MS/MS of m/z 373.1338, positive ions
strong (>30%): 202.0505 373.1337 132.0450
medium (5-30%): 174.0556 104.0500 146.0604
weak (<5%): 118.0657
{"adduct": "[M+H]+", "candidate_formulas": "C18H20N4O3S (+2.5 ppm), C12H23Cl2FN6O2 (+5.8 ppm), C11H21FN4O9 (-7.3 ppm), C15H21F5N2OS (-7.9 ppm), C14H16N10OS (+9.7 ppm); 112 CHNOPSFCl formulas within 10 ppm", "formula": "C18H20N4O3S", "rdbe": "11", "smiles": "CCC(CC)c1nnc(NC(=O)c2cccc(N3C(=O)CCC3=O)c2)s1", "instrument": "Bruker timsTOF Pro 2", "collision_energy": "stepped 20/40/60 eV", "ccs": "196.2"}
